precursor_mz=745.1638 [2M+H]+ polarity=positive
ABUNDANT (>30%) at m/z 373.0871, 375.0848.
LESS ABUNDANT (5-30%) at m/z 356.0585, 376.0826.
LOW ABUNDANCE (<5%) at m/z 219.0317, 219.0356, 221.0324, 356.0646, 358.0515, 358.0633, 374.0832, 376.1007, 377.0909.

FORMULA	C18H14ClFN4O2
SMILES	Cc1c(C(=O)Nc2ccc(C(N)=O)cc2F)cnn1-c1cccc(Cl)c1
INSTRUMENT	Bruker timsTOF Pro 2
COLLISION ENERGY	40 eV
CCS	262.8
